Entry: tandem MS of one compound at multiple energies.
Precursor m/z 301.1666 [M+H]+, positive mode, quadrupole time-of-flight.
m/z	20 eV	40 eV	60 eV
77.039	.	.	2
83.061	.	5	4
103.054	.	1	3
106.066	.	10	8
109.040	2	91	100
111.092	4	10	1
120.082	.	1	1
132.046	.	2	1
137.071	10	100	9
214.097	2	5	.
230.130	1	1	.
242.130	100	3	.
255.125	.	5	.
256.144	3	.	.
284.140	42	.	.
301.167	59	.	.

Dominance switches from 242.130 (C14H16N3O+) to 109.040 (C5H5N2O+) across the collision energy range.
FORMULA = C16H20N4O2
NAME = N-[4-(2-carbamoylethyl)phenyl]-1-ethyl-3-methyl-1H-pyrazole-5-carboxamide
SMILES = CCn1nc(C)cc1C(=O)Nc1ccc(CCC(N)=O)cc1
